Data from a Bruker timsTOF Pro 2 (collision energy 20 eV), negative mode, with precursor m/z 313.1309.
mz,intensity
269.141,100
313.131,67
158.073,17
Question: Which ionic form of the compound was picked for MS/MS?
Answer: [M-H]-
Question: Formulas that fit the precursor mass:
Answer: C16H18N4O3 (+0.9 ppm), C10H20F2N4O5 (-6.4 ppm), C9H23FN6OS2 (+7.3 ppm), C10H23ClN4O5 (+7.9 ppm); 40 CHNOPSFCl formulas within 10 ppm
Question: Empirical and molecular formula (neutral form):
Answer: C16H18N4O3
Question: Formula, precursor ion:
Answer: C16H17N4O3-
Question: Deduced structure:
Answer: n1nc(-c2ccc(C(=O)N3CCCC(C(=O)O)C3)cc2)[nH]c1C
